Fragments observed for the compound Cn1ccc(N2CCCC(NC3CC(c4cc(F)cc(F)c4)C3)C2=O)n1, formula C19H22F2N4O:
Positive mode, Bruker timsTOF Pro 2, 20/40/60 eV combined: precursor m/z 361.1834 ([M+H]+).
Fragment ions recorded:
361.184, 354 (C19H23F2N4O+)
343.174, 143 (C19H21F2N4+)
236.125, 162 (C14H16F2N+)
203.130, 57
178.098, 34 (C9H12N3O+)
175.098, 30 (C9H11N4+)
167.067, 127 (C10H9F2+)
150.103, 1000
148.087, 26 (C8H10N3+)
147.061, 21
127.036, 254 (C7H5F2+)
108.056, 76 (C5H6N3+)
